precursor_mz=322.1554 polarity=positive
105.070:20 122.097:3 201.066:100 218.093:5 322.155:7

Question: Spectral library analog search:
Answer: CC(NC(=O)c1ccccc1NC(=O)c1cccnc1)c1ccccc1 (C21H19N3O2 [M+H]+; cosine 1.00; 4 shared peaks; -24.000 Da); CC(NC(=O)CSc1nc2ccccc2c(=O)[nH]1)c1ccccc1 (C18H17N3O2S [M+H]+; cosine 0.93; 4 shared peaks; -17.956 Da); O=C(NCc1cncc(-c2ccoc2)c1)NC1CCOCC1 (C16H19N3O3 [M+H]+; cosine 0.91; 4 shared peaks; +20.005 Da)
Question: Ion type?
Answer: [M+H]+
Question: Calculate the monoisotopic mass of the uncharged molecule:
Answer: 321.1477
Question: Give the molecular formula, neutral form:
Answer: C19H19N3O2
Question: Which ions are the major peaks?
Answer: 218.093 C11H12N3O2+, 201.066 C11H9N2O2+, 105.070 C8H9+
Question: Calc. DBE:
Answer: 12
Question: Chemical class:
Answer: Diazanaphthalenes / Benzodiazines
Question: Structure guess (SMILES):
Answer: N(C(=O)CCc1nc2ccccc2c(=O)[nH]1)C(C)c1ccccc1
Question: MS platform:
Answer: Orbitrap ID-X
Question: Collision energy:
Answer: NCE 20
